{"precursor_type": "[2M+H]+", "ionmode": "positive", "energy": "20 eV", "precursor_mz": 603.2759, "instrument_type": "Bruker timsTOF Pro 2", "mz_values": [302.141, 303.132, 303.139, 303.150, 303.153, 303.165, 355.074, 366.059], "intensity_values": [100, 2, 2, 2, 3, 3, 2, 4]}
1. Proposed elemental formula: C15H16FN5O
2. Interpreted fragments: 302.141 C15H17FN5O+
